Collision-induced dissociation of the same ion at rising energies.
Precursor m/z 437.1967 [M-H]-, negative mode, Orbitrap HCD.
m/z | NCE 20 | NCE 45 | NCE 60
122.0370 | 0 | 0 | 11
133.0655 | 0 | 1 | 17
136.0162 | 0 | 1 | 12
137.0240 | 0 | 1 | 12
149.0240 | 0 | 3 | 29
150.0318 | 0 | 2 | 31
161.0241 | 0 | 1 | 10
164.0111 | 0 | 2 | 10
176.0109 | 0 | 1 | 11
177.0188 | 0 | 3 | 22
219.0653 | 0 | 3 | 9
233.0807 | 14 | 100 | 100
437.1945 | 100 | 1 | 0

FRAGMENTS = 233.0807 C13H13O4-, 177.0188 C9H5O4-, 176.0109 C9H4O4-, 164.0111 C8H4O4-, 150.0318 C8H6O3-, 149.0240 C8H5O3-, 137.0240 C7H5O3-, 136.0162 C7H4O3-
FORMULA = C26H30O6
NP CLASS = Shikimates and Phenylpropanoids / Isoflavonoids / Isoflavanones
NAME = Tomentosanol A
SMILES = C(Cc1c(O)cc2c(c1O)C(=O)C(c1cc(C(C)(C)C=C)c(O)cc1OC)CO2)=C(C)C
